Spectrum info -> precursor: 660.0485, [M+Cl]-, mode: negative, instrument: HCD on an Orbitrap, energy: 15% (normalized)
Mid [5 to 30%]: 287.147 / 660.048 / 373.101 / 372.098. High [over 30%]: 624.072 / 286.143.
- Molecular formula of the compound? C26H17ClF9N3O3
- What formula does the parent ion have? C26H17Cl2F9N3O3-
- Formula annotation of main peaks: 624.072 C26H16ClF9N3O3-
- List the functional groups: amide; benzene ring; trifluoromethyl; aryl chloride
- Deduced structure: O=C(CNC(=O)c1ccc(C2=NOC(c3cc(Cl)cc(C(F)(F)F)c3)(C(F)(F)F)C2)c2ccccc12)NCC(F)(F)F
- Can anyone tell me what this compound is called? Afoxolaner
